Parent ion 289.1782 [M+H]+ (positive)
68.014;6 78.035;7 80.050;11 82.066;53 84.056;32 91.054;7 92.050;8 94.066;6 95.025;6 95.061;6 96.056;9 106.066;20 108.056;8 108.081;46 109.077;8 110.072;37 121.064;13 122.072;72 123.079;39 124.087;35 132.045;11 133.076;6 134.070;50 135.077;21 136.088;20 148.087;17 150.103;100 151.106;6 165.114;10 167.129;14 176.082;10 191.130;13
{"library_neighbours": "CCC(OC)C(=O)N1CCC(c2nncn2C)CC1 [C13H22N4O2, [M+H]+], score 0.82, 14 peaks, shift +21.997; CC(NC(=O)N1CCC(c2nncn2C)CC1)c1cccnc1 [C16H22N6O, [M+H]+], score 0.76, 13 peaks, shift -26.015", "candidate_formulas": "C12H25N4O2P (-2.0 ppm), C14H20N6O (+3.7 ppm), C13H24N2O5 (+8.3 ppm); 15 CHNOPSFCl formulas within 10 ppm", "formula": "C14H20N6O", "smiles": "CCOc1cc(N2CCC(c3nncn3C)CC2)ncn1", "instrument": "Bruker timsTOF Pro 2", "collision_energy": "60 eV", "ccs": "166.1"}
